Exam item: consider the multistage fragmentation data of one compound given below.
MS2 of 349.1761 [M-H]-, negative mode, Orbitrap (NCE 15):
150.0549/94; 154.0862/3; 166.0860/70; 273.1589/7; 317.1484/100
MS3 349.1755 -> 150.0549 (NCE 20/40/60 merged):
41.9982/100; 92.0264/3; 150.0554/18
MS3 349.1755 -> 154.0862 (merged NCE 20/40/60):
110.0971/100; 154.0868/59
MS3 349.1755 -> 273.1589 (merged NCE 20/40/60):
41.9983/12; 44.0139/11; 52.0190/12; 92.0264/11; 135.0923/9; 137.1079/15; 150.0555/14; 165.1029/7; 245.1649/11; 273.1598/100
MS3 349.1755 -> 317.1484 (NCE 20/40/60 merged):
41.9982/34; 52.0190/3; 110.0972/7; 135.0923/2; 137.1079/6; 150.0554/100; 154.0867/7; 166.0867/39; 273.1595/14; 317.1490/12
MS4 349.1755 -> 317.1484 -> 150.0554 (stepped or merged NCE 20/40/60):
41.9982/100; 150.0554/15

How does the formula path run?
C18H25N2O5- -(C10H17NO3)-> C8H8NO2-
C18H25N2O5- -(C10H13NO3)-> C8H12NO2-
C18H25N2O5- -(C2H4O3)-> C16H21N2O2-
C18H25N2O5- -(CH4O)-> C17H21N2O4- -(C9H13NO2)-> C8H8NO2-
formula	C18H26N2O5
smiles	COC(=O)C(CC(C)C)NC(=O)CCNC(=O)c1cccc(OC)c1
name	methyl N-)(3-methoxyphenyl)carbonyl(-beta-alanylleucinate
